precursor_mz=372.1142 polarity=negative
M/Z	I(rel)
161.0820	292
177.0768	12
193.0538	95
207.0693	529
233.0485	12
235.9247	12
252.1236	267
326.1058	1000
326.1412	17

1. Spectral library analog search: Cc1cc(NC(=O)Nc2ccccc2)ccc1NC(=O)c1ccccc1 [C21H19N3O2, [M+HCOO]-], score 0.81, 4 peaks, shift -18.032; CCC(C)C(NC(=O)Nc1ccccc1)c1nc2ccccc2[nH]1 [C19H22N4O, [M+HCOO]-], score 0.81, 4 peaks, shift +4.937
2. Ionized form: [M+HCOO]-
3. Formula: C16H17N5OS
4. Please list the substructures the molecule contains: amide; thioether; benzene ring
5. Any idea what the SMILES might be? CC(C)c1nnc2ccc(SCC(=O)Nc3ccccc3)nn12
6. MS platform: Orbitrap ID-X
7. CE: 15% (normalized)
